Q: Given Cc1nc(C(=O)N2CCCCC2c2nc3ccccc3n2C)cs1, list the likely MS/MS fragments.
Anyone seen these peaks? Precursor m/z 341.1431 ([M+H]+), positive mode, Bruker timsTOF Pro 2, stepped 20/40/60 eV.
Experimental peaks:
98.0061 : 8
126.0012 : 100
133.0765 : 13
170.0838 : 4
171.0917 : 4
195.0591 : 7
199.1233 : 13
209.0748 : 10
258.0699 : 4
272.0857 : 4
341.1438 : 80
CCS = 180.9
